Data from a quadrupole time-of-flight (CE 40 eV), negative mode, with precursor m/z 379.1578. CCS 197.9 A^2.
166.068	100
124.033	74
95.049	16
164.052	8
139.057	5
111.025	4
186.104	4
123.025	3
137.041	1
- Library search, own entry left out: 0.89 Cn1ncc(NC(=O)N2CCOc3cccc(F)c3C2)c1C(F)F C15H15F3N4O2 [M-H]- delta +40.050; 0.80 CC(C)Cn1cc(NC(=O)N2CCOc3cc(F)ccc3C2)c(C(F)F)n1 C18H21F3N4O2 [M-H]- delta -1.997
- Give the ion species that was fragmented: [M-H]-
- Possible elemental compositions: C21H21FN4O2 (+0.6 ppm), C10H26F2N6O5S (-0.7 ppm), C11H19F3N10O2 (+1.6 ppm), C14H27F3O8 (-1.9 ppm), C16H30ClN2O4P (+5.0 ppm); 95 CHNOPSFCl formulas within 10 ppm
- Anyone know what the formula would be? C21H21FN4O2
- For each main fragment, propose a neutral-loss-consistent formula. 186.104 C11H12N3-, 166.068 C9H9FNO-, 164.052 C9H7FNO-, 139.057 C8H8FO-, 111.025 C6H4FO-
- What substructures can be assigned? urea; benzene ring; pyrazole; aryl fluoride
- SMILES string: Cc1cc(NC(=O)N2CCOc3ccc(F)cc3C2)nn1Cc1ccccc1
